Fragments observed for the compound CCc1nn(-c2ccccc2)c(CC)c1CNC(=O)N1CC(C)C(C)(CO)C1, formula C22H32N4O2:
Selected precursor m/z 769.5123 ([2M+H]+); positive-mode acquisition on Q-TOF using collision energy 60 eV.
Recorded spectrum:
ProductMz,Height,ion
201.1392,100,C13H17N2+
213.1401,45,C14H17N2+
215.1454,4,
256.1464,13,C15H18N3O+
385.2596,30,C22H33N4O2+
CCS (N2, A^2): 285.3
